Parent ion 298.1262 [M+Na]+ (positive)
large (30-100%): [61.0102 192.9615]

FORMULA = C12H21NO6
INSTRUMENT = Orbitrap ID-X
COLLISION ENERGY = NCE 60
